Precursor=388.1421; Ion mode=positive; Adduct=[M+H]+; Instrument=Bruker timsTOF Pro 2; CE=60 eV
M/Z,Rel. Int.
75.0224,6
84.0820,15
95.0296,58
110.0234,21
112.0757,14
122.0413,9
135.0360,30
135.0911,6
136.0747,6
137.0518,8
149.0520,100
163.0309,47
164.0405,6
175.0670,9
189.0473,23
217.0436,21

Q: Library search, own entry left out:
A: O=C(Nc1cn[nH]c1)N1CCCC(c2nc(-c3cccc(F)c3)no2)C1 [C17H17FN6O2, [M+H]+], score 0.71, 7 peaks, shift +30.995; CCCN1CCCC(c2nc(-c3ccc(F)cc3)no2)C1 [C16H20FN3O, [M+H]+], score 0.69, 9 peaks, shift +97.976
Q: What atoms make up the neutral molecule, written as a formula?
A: C18H18FN5O4
Q: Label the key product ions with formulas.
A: 189.0473 C10H6FN2O+; 163.0309 C8H4FN2O+; 149.0520 C8H6FN2+; 135.0360 C7H4FN2+; 112.0757 C6H10NO+; 110.0234 C5H4NO2+; 95.0296 C6H4F+; 84.0820 C5H10N+
Q: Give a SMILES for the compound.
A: c1(-c2noc(C3CCCN(C(=O)C4CC(=O)NC(=O)N4)C3)n2)ccc(F)cc1
